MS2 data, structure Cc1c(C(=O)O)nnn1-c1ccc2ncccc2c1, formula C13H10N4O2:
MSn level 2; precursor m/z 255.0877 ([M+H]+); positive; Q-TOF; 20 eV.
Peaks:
154.0656|4; 168.0698|3; 169.0767|87; 181.0768|49; 183.0921|10; 209.0719|100; 237.0779|24; 255.0885|9
